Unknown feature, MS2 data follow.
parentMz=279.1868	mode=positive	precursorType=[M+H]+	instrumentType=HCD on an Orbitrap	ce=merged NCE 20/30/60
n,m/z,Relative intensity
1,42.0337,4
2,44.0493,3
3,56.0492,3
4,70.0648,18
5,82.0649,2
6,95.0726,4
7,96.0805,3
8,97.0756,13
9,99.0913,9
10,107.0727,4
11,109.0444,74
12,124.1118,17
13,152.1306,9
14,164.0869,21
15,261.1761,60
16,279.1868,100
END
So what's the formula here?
C16H23FN2O
Output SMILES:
OC(CN1CCN(Cc2ccccc2F)CC1)C1CC1
